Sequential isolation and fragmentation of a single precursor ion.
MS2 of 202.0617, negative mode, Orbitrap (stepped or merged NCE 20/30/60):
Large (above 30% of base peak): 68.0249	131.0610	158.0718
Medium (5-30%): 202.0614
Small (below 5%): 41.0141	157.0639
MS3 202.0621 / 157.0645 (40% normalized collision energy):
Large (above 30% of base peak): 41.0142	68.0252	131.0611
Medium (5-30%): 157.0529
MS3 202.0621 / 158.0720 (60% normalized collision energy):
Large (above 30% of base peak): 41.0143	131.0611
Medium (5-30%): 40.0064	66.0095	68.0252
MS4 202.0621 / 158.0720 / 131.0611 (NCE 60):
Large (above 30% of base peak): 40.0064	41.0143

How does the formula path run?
C10H8N3O2-, minus CHO2 gives C9H7N3-
C10H8N3O2-, minus CO2 gives C9H8N3-, minus CHN gives C8H7N2-
1. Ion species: [M-H]-
2. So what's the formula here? C10H9N3O2
3. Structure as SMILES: Cc1cc(C(=O)O)ccc1-n1cncn1
